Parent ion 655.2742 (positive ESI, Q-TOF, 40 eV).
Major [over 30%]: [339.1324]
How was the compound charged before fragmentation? [2M+Na]+
What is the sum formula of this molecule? C17H20N2O4
Give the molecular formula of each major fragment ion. 339.1324 C17H20N2NaO4+
Sum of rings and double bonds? 9
